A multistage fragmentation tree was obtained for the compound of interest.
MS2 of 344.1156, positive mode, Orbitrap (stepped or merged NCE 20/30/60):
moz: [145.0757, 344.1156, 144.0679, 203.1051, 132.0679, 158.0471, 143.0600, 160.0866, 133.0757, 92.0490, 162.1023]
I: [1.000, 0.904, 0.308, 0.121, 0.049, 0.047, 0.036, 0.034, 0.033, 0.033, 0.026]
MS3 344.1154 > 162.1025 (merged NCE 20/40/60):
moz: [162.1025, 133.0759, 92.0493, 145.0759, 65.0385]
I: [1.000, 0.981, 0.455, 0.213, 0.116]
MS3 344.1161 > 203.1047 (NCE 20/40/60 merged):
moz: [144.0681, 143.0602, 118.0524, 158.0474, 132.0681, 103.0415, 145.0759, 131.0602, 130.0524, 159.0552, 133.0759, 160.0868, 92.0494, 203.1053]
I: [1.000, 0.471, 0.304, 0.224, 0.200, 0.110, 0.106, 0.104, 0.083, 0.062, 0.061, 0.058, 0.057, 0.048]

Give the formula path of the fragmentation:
C18H19ClN3O2+ -(C9H7ClO2)-> C9H12N3+
C18H19ClN3O2+ -(C7H6ClO)-> C11H13N3O+
Question: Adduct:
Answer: [M+H]+
Question: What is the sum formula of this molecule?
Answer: C18H18ClN3O2
Question: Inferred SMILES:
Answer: Cc1cc(Cl)ccc1OCC(=O)NCCc1nc2ccccc2[nH]1
